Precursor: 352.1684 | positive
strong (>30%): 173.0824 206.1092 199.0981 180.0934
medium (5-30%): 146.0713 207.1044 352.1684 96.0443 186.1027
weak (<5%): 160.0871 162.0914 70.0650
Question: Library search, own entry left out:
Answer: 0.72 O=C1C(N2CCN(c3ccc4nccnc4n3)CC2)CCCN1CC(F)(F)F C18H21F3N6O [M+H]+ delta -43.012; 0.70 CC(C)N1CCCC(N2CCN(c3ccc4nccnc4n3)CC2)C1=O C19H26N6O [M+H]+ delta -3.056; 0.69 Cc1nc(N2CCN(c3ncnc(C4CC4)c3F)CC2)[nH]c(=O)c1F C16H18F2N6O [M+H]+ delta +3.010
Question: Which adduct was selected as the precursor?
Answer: [M+H]+
Question: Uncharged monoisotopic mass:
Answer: 351.1608
Question: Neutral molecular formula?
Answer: C18H18FN7
Question: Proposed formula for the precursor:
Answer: C18H19FN7+
Question: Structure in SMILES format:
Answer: Fc1c(C2CC2)ncnc1N1CCN(c2ncnc3cnccc23)CC1
Question: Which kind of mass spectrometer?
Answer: Orbitrap ID-X
Question: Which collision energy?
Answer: 45% (normalized)
